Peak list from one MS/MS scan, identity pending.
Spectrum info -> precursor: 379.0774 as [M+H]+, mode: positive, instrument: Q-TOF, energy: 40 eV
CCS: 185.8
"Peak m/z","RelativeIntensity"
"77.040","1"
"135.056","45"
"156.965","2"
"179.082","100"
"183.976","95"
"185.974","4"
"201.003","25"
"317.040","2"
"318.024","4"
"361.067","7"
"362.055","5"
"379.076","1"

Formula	C16H19BrN4O2
Smiles	Cc1cc(CNC(=O)c2n[nH]c3c2CC(C)OC3C)ncc1Br
